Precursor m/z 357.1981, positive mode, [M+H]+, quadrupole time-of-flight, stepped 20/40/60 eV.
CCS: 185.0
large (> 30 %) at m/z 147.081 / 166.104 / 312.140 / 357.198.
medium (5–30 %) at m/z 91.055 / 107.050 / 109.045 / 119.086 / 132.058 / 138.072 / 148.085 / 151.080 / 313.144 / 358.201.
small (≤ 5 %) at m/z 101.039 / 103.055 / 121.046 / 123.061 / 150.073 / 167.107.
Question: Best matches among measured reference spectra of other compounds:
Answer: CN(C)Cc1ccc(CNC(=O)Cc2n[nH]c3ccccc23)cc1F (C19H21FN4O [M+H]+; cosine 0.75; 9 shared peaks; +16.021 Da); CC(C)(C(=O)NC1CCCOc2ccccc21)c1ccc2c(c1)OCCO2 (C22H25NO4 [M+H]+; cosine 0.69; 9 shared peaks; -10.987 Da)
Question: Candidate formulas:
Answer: C14H25FN8S (+0.4 ppm), C21H25FN2O2 (+2.3 ppm), C18H29ClF4 (+4.0 ppm), C13H30ClFN6S (-4.8 ppm), C15H30ClFN2O4 (+8.5 ppm); 48 CHNOPSFCl formulas within 10 ppm
Question: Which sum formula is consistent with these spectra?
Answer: C21H25FN2O2
Question: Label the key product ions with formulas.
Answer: 312.140 C19H19FNO2+; 166.104 C10H13FN+; 151.080 C9H10FN+; 138.072 C8H9FN+; 107.050 C7H7O+
Question: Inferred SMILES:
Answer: C(CN(C)C)(NC(=O)C1CCCc2c(O)cccc21)c1ccc(F)cc1
